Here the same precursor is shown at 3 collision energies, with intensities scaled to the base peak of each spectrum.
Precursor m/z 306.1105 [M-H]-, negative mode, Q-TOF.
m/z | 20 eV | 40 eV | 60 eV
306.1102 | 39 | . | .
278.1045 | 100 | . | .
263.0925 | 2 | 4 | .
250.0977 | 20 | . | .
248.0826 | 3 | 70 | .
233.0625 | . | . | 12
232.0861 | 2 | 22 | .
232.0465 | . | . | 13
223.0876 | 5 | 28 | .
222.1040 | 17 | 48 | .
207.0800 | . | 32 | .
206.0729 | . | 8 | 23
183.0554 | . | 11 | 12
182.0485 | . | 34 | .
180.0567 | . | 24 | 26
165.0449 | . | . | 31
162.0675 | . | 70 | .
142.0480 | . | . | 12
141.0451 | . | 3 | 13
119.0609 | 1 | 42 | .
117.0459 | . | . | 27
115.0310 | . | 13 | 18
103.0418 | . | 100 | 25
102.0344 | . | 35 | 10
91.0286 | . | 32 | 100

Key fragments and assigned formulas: 223.0876 C14H11N2O-; 222.1040 C14H12N3-; 206.0729 C13H8N3-; 183.0554 C11H7N2O-; 180.0567 C11H6N3-; 162.0675 C8H8N3O-; 119.0609 C7H7N2-; 117.0459 C7H5N2-. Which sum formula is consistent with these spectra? C15H13N7O. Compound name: 2-cyclopropyl-N-[3-(1H-1,2,3,4-tetrazol-5-yl)phenyl]pyrimidine-4-carboxamide. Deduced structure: O=C(Nc1cccc(-c2nnn[nH]2)c1)c1ccnc(C2CC2)n1.
